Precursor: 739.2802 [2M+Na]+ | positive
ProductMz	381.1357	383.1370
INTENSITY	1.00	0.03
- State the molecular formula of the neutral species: C18H22N4O2S
- Instrument: Bruker timsTOF Pro 2
- Collision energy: 40 eV
- CCS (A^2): 255.4
